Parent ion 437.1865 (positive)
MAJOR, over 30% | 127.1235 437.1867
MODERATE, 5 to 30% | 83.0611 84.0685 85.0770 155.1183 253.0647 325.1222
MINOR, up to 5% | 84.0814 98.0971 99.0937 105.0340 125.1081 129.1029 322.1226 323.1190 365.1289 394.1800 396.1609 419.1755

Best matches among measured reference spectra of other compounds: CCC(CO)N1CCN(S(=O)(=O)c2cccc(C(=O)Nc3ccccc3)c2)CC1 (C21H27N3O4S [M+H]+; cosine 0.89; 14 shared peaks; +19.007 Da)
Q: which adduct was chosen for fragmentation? [M+H]+
Formula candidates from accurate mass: C21H34Cl2O5 (+2.0 ppm), C20H28N4O5S (+2.7 ppm), C21H29FN4OS2 (+5.8 ppm), C25H25F5O (-7.6 ppm); 186 CHNOPSFCl formulas within 10 ppm
Deduce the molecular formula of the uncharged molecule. C20H28N4O5S
Compute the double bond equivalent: 9
Structure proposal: CCC(CO)N1CCN(S(=O)(=O)c2cccc(C(=O)Nc3c(C)noc3C)c2)CC1
Which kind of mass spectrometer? Bruker timsTOF Pro 2
Energy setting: stepped 20/40/60 eV
CCS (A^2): 195.0
